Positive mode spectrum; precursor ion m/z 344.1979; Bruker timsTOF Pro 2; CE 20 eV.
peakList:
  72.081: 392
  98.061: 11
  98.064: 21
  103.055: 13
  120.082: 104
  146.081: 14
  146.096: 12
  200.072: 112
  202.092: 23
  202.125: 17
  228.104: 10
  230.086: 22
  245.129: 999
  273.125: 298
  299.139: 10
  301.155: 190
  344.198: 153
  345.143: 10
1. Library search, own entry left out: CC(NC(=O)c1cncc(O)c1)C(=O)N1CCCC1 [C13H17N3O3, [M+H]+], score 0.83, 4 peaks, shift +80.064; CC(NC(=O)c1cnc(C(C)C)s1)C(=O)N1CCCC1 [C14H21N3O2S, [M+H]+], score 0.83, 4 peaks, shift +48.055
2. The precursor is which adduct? [M+H]+
3. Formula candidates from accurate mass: C16H26FN3O4 (-0.3 ppm), C12H25N9OS (+1.0 ppm), C19H25N3O3 (+3.0 ppm), C19H25F4N (-4.9 ppm); 39 CHNOPSFCl formulas within 10 ppm
4. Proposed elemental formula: C19H25N3O3
5. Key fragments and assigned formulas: 273.125 C15H17N2O3+; 245.129 C14H17N2O2+; 72.081 C4H10N+
6. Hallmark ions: 120.082 = phenylalanine immonium
7. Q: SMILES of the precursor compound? CN1CC(C(=O)NC(Cc2ccccc2)C(=O)N2CCCC2)CC1=O
